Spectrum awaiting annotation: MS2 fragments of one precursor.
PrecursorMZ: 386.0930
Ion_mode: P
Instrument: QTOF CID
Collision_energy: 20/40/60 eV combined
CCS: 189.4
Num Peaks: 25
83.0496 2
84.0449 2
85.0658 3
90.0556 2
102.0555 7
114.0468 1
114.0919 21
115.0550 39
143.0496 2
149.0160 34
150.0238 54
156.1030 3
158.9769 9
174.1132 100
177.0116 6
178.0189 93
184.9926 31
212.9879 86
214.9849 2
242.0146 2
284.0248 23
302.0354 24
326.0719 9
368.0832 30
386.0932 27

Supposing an [M+H]+ ion, M works out to 386.0930 - 1.0073 = 385.0857 Da.
Formula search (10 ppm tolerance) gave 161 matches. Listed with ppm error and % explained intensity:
C15H20N3O5PS -1.1 ppm, 65%
C10H21ClN7O3PS +1.2 ppm, 78%
C13H18ClF2N3O6 +1.3 ppm, 69%
C12H18F2N3O7P +1.8 ppm, 90%
C18H21Cl2NO4 +2.5 ppm, 95%
C18H21Cl2NO4 explains the most fragment signal, so it is taken as the formula (+2.5 ppm, 8 rings plus double bonds).
My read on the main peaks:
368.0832 C18H20Cl2NO3+, loss of water (H2O)
212.9879 C10H7Cl2O+, loss of C8H15NO3
184.9926 C9H7Cl2+, loss of C9H15NO4
174.1132 C8H16NO3+, loss of C10H6Cl2O
150.0238 C9H7Cl+, loss of C9H15ClNO4
149.0160 C9H6Cl+, loss of C9H16ClNO4
115.0550 C9H7+, loss of C9H15Cl2NO4
Assign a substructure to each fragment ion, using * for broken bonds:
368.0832 *C(=O)CCN(C(=O)C1CC1c1cc(Cl)cc(Cl)c1)C1CCOCC1
212.9879 *C(=O)C1CC1c1cc(Cl)cc(Cl)c1
184.9926 *C1CC1c1cc(Cl)cc(Cl)c1
174.1132 *N(CCC(=O)O)C1CCOCC1
Structure: O=C(O)CCN(C(=O)C1CC1c1cc(Cl)cc(Cl)c1)C1CCOCC1 (C18H21Cl2NO4).
